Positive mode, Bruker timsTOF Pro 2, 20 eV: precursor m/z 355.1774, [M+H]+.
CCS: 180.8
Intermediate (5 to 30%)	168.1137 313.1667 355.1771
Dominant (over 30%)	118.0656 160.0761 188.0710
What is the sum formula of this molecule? C19H22N4O3
Compound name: 1-[(2S)-2-{4-[(1,2-oxazol-3-yl)methyl]piperazine-1-carbonyl}-2,3-dihydro-1H-indol-1-yl]ethan-1-one
2D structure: CC(=O)N1c2ccccc2CC1C(=O)N1CCN(Cc2ccon2)CC1
